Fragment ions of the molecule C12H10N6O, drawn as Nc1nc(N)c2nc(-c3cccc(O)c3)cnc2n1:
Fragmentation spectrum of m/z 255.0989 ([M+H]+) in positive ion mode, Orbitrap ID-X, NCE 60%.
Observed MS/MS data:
43.029 8
116.050 17
144.044 23
162.055 16
169.040 69
186.067 12
187.051 21
196.051 55
213.078 38
214.062 13
238.073 100
255.099 19
